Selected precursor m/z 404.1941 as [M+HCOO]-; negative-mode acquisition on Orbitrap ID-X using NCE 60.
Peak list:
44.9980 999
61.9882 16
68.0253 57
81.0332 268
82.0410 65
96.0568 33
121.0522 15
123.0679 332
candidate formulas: C17H33Cl2F2N (+0.2 ppm), C18H25N5O3 (+0.4 ppm), C14H29F3N3O2P (+2.6 ppm); 21 CHNOPSFCl formulas within 5 ppm
formula: C18H25N5O3
precursor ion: C19H26N5O5-
fragments: 123.0679 C5H7N4-, 82.0410 C3H4N3-, 81.0332 C3H3N3-
groups: methoxy, urea, benzene ring
smiles: COc1ccc(CC(C)CNC(=O)N2CCn3cnnc3C2)cc1OC
